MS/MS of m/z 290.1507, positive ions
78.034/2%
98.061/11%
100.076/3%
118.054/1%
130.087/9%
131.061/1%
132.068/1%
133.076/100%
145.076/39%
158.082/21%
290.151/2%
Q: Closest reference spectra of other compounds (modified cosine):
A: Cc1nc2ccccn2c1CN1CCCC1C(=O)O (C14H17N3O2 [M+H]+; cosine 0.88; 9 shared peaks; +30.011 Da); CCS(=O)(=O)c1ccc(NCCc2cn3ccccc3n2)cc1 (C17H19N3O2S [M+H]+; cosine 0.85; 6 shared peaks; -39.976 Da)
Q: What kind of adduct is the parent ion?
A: [M+H]+
Q: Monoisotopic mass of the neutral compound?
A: 289.1426
Q: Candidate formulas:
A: C15H19N3O3 (+2.7 ppm), C10H20ClN7O (+5.7 ppm), C12H23N3O3S (-9.0 ppm); 20 CHNOPSFCl formulas within 10 ppm
Q: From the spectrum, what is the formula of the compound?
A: C15H19N3O3
Q: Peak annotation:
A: 158.082 C7H12NO3+, 145.076 C9H9N2+, 133.076 C8H9N2+, 130.087 C6H12NO2+, 98.061 C5H8NO+
Q: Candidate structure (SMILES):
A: COC(=O)C1CN(Cc2c(C)nc3ccccn23)CCO1
Q: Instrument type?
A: Bruker timsTOF Pro 2
Q: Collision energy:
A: 40 eV
Q: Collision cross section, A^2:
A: 163.7
